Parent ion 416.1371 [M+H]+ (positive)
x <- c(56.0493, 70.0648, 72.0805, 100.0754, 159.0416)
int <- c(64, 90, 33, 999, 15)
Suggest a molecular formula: C21H22ClN3O4. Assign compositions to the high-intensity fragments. 100.0754 C5H10NO+; 72.0805 C4H10N+; 70.0648 C4H8N+; 56.0493 C3H6N+. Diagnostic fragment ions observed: 100.0754 = methylene-morpholinium. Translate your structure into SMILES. CC(Oc1ccccc1Cl)C(=O)Nc1ccc2onc(CN3CCOCC3)c2c1. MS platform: Orbitrap ID-X. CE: 60% (normalized).
